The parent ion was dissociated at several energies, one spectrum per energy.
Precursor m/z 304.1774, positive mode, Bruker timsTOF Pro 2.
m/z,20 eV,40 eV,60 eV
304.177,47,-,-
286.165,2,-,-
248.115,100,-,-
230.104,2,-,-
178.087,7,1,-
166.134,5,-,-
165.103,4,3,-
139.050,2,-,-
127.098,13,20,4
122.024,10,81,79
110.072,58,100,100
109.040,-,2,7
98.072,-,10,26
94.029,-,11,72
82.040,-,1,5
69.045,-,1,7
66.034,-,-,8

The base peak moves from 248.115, C11H14N5O2+, at the lowest energy to 110.072, C5H8N3+, at the highest.
1. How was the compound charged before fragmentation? [M+H]+
2. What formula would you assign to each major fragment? 248.115 C11H14N5O2+, 127.098 C5H11N4+, 122.024 C6H4NO2+, 110.072 C5H8N3+, 98.072 C4H8N3+, 94.029 C5H4NO+
3. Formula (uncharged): C15H21N5O2
4. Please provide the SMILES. CC(C)COc1ncccc1C(=O)NCCc1nncn1C
